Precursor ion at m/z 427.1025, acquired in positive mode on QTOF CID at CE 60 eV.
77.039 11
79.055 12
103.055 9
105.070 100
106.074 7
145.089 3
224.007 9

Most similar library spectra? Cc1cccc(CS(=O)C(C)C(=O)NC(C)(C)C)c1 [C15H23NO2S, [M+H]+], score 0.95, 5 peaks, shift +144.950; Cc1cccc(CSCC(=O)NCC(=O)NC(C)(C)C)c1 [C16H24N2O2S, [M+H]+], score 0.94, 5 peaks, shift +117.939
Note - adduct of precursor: [M+H]+
MONOISOTOPIC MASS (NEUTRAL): 426.0943
Composition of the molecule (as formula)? C22H23BrN2O2
Precursor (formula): C22H24BrN2O2+
Functional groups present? amide, lactam, benzene ring, aryl bromide
What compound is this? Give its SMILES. Cc1ccc(CN2C(=O)CCC2C(=O)Nc2cc3c(cc2Br)CCC3)cc1
